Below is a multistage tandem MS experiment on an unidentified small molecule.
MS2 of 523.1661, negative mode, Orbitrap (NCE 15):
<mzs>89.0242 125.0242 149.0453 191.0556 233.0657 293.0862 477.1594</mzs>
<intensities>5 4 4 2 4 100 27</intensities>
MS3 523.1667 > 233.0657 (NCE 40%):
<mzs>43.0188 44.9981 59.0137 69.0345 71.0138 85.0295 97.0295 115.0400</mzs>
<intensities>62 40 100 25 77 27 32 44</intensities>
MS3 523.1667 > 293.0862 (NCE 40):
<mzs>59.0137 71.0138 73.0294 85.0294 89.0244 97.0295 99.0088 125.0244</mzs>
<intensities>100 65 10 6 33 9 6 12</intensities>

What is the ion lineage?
C21H31O15- -(C12H18O8)-> C9H13O7-
C21H31O15- -(C10H14O6)-> C11H17O9-
{"adduct": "[M+HCOO]-", "formula": "C20H30O13", "smiles": "C1OC(OCC2OC(Oc3cc(OC)c(OC)c(OC)c3)C(O)C(O)C2O)C(O)C1(O)CO", "name": "Kelampayoside A", "reported_from": "Nauclea orientalis, Betula maximowicziana, Betula ermanii, among others"}
